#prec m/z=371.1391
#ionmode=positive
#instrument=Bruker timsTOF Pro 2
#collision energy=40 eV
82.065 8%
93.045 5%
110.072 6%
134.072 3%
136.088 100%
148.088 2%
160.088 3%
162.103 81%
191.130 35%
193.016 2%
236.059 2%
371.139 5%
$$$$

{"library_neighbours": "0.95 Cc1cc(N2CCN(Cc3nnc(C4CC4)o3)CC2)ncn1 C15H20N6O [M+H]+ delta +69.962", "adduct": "[M+H]+", "formula": "C18H19ClN6O", "fragments": "191.130 C10H15N4+, 162.103 C9H12N3+, 136.088 C7H10N3+", "groups": "tertiary amine, benzene ring, piperazine, pyrimidine, aryl chloride", "smiles": "Cc1nccc(N2CCN(Cc3nc4ccc(Cl)cc4c(=O)[nH]3)CC2)n1"}
